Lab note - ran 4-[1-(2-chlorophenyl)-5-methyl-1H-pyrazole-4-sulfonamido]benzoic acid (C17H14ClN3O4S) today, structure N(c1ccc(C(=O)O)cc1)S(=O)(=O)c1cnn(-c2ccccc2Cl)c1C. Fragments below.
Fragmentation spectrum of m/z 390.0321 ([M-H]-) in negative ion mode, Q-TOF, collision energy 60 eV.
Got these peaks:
m_z <- c(189.023, 150.012, 92.051, 149.005, 91.043, 135.031, 191.039, 128.037, 90.036, 155.062, 141.046, 205.078, 204.068, 153.047, 204.074, 204.071)
h <- c(100, 90, 75, 58, 57, 33, 26, 26, 14, 13, 12, 10, 10, 8, 8, 7)
Collision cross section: 190.0
